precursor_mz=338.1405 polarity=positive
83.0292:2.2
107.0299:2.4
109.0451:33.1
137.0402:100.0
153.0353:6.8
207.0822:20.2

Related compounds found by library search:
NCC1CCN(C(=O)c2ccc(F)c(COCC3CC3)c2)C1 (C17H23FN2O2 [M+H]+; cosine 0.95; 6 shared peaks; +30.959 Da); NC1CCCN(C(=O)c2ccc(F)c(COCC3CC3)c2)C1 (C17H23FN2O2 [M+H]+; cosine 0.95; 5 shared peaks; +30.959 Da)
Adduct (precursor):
[M+H]+
Neutral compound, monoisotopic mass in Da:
337.1326
MolecularFormula:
C17H20FNO5
RDB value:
8
Best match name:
4-{3-[(cyclopropylmethoxy)methyl]-4-fluorobenzoyl}morpholine-3-carboxylic acid
Molecular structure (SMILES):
O=C(O)C1COCCN1C(=O)c1ccc(F)c(COCC2CC2)c1
Instrument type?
Bruker timsTOF Pro 2
CE:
40 eV
Collision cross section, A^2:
180.2
